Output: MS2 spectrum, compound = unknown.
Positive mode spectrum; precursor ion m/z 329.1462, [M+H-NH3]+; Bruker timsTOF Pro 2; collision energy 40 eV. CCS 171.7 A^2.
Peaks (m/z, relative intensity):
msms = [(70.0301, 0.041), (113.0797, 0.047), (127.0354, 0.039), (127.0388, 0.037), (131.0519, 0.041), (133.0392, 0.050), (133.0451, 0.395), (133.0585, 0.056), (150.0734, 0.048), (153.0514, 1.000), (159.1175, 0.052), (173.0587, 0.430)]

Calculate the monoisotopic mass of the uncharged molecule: 345.1664
Formula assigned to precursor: C16H20F3N2O2+
Top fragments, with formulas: 153.0514 C9H7F2+; 133.0451 C9H6F+; 70.0301 C3H4NO+
Can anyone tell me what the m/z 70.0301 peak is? C3H4NO+
Identify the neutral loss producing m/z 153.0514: C7H13FN2O2
Assigned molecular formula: C16H22F3N3O2
What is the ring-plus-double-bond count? 6
Does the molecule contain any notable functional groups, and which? amide; urea; benzene ring; trifluoromethyl
Identity: 2-(carbamoylamino)-4-methyl-N-{2-[4-(trifluoromethyl)phenyl]ethyl}pentanamide
Connectivity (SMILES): CC(C)CC(NC(N)=O)C(=O)NCCc1ccc(C(F)(F)F)cc1
